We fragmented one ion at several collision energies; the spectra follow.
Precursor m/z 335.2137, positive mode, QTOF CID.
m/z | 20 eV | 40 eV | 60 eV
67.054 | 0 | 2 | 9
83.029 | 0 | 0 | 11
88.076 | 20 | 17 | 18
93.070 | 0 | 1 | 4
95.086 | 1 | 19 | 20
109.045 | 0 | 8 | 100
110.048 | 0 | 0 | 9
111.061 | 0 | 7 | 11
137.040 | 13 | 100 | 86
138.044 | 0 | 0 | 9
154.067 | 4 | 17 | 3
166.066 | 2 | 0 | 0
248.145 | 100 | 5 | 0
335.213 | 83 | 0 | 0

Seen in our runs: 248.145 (C15H19FNO+) tops the low-energy scan, 109.045 (C7H6F+) tops the high-energy scan.
Which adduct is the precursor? [M+H]+. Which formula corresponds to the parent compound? C19H27FN2O2. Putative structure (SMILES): Cc1ccc(C(=O)NCC2(N3CCOCC3)CCCCC2)cc1F. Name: 3-fluoro-4-methyl-N-{[1-(morpholin-4-yl)cyclohexyl]methyl}benzamide.
